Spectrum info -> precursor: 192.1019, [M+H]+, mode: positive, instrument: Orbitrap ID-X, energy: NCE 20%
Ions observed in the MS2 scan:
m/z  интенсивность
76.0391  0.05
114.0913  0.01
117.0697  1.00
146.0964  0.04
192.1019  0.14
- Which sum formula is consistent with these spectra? C11H13NO2
- Determine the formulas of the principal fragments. 146.0964 C10H12N+, 117.0697 C9H9+, 76.0391 C2H6NO2+
- 2D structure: O=C(O)CNC1Cc2ccccc2C1
